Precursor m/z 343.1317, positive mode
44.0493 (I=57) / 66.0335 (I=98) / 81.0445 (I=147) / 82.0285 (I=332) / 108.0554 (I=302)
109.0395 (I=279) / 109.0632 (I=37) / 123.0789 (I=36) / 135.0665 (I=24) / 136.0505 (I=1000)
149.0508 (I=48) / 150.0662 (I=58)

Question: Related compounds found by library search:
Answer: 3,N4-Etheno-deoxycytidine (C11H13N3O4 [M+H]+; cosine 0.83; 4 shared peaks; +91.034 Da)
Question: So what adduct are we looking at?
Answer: [M+H]+
Question: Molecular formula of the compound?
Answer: C16H15FN6O2
Question: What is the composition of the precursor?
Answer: C16H16FN6O2+
Question: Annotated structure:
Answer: CNC(=O)CN(C)c1ncncc1-c1nc(-c2ccccc2F)no1
Question: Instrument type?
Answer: Orbitrap ID-X
Question: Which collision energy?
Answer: NCE 60%
